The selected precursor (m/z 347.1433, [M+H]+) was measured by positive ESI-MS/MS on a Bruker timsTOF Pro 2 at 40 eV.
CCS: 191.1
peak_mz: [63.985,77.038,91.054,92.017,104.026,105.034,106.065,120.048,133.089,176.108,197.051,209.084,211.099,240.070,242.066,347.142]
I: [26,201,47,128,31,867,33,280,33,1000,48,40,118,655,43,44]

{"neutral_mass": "346.1351", "precursor_ion": "C18H23N2O3S+", "fragments": "240.070 C11H14NO3S+; 211.099 C14H13NO+; 197.051 C9H11NO2S+; 120.048 C4H10NOS+; 105.034 C7H5O+; 92.017 C2H6NOS+; 91.054 C7H7+; 77.038 C6H5+", "diagnostic_ions": "105.034 = benzoyl; 77.038 = phenyl", "formula": "C18H22N2O3S", "rdbe": "9", "groups": "amide; sulfonamide; benzene ring", "smiles": "CCN(CC)S(=O)(=O)c1ccc(C(=O)Nc2cccc(C)c2)cc1"}
